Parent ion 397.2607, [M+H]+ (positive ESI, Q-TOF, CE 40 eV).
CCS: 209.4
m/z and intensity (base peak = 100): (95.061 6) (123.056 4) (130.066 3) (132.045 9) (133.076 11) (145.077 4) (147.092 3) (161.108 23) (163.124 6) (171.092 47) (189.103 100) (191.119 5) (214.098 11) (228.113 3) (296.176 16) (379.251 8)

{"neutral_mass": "396.2525", "formula": "C23H32N4O2", "rdbe": "10", "groups": "amide; alcohol; tertiary amine; benzene ring; piperidine; pyrazole", "smiles": "Cn1cc(C(=O)Nc2cccc(CN3CCC(O)CC3)c2)c(C2CCCCC2)n1", "name": "3-cyclohexyl-N-{3-[(4-hydroxypiperidin-1-yl)methyl]phenyl}-1-methyl-1H-pyrazole-4-carboxamide"}
